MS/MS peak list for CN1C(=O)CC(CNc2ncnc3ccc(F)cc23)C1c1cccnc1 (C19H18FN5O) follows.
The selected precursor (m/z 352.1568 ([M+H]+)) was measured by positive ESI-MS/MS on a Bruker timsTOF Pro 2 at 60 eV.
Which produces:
92.0502|23
117.0581|52
118.0657|56 C8H8N+
121.0773|15
122.0409|13
130.0659|48
146.0611|10 C9H8NO+
147.0359|84 C8H4FN2+
149.0519|58 C8H6FN2+
164.0627|22 C8H7FN3+
176.0627|100 C9H7FN3+
186.0597|25 C11H7FN2+
CCS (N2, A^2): 182.0
